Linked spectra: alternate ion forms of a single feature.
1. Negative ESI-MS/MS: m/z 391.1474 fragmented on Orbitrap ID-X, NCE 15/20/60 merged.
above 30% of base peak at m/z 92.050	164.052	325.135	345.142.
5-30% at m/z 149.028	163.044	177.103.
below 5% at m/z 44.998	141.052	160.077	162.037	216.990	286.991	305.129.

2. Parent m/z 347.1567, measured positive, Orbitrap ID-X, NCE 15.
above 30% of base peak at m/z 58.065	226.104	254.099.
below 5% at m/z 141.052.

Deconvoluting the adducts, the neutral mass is 346.1492 from 391.1474 as [M+HCOO]-, 346.1494 from 347.1567 as [M+H]+.
1. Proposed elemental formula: C19H20F2N2O2
2. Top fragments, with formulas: from the [M+H]+ precursor, 254.099 C13H14F2NO2+, 226.104 C12H14F2NO+, 58.065 C3H8N+
3. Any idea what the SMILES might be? CC(C(=O)NC(C)(C)C(=O)Nc1ccccc1)c1c(F)cccc1F
4. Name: 2-(2,6-difluorophenyl)-N-[1-methyl-1-(phenylcarbamoyl)ethyl]propanamide
